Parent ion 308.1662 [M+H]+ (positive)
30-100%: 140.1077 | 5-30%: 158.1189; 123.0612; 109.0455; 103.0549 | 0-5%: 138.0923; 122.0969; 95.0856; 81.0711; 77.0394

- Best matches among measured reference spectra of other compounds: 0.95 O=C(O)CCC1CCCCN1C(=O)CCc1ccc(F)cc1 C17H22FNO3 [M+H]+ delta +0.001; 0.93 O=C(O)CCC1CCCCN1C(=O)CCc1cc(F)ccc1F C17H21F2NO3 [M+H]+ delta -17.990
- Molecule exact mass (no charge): 307.1584
- Formula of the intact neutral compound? C17H22FNO3
- Assign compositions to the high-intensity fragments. 158.1189 C8H16NO2+; 140.1077 C8H14NO+; 123.0612 C8H8F+; 109.0455 C7H6F+
- SMILES: O=C(O)CCC1CCCCN1C(=O)CCc1ccccc1F
- MS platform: Bruker timsTOF Pro 2
- CE: 40 eV
- Collision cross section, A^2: 166.3
